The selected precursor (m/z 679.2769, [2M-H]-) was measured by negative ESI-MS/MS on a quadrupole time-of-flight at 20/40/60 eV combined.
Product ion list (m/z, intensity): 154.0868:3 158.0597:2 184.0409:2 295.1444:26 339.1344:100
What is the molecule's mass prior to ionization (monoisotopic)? 340.1423. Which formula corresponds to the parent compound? C19H20N2O4. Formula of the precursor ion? C38H39N4O8-. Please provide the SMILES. Cc1c(C(=O)N2CC3CCCC3(C(=O)O)C2)c(O)nc2ccccc12.
